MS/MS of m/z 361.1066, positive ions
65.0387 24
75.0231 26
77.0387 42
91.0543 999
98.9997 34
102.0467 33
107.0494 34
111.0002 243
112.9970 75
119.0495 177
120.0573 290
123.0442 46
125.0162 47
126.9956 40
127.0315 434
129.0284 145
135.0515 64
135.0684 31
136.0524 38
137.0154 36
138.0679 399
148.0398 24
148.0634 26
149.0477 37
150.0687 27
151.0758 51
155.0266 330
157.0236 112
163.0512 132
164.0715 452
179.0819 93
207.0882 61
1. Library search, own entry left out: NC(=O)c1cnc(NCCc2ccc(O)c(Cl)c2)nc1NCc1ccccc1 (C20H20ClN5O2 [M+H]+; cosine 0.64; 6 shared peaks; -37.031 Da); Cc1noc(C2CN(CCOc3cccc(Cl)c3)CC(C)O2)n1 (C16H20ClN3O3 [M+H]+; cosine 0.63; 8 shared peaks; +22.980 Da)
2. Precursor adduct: [M+H]+
3. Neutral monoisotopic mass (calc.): 360.0989
4. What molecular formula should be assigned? C17H17ClN4O3
5. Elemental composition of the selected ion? C17H18ClN4O3+
6. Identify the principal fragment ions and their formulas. 155.0266 C8H8ClO+, 127.0315 C7H8Cl+, 91.0543 C7H7+
7. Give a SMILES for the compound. COc1ccc(-c2nnn(CCOc3ccc(Cl)cc3)n2)cc1OC
8. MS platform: Bruker timsTOF Pro 2
9. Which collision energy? 40 eV
10. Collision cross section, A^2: 185.6
